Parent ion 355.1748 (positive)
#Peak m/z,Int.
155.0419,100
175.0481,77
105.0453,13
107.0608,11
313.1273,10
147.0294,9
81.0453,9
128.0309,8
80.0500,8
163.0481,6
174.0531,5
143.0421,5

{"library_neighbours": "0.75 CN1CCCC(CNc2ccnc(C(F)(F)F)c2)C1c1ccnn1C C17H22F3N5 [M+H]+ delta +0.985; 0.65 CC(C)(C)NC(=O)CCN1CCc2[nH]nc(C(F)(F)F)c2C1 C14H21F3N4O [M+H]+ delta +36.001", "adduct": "[M+H]+", "candidate_formulas": "C19H25ClF2N2 (+0.3 ppm), C17H21F3N4O (+2.2 ppm), C15H18N10O (+2.9 ppm), C19H30O2S2 (-3.4 ppm), C16H29Cl2FN2O (+9.7 ppm); 52 CHNOPSFCl formulas within 10 ppm", "formula": "C17H21F3N4O", "fragments": "175.0481 C7H6F3N2+; 155.0419 C7H5F2N2+; 105.0453 C6H5N2+", "groups": "alcohol; pyridine; pyrrolidine; pyrazole; trifluoromethyl", "name": "[(3S,4R)-4-[1-(propan-2-yl)-1H-pyrazol-4-yl]-1-[2-(trifluoromethyl)pyridin-4-yl]pyrrolidin-3-yl]methanol", "smiles": "CC(C)n1cc(C2CN(c3ccnc(C(F)(F)F)c3)CC2CO)cn1", "instrument": "Bruker timsTOF Pro 2", "collision_energy": "60 eV", "ccs": "188.6"}
